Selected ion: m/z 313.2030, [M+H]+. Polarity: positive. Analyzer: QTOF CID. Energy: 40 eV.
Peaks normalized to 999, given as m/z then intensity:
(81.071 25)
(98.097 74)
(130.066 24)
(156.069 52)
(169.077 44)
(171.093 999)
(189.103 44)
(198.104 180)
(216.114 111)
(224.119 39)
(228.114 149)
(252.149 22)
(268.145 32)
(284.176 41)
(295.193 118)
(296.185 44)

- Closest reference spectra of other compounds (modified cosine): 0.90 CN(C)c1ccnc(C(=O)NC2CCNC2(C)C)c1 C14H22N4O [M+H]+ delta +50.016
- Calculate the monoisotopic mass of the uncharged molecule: 312.1950
- Which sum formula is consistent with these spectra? C18H24N4O
- Annotate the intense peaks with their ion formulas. 295.193 C18H23N4+, 228.114 C13H14N3O+, 216.114 C12H14N3O+, 198.104 C12H12N3+, 171.093 C11H11N2+, 169.077 C11H9N2+, 156.069 C10H8N2+, 98.097 C6H12N+
- Unsaturation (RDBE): 9
- Any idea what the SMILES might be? CN(C)c1cc(C(=O)NC2CCNC2(C)C)nc2ccccc12
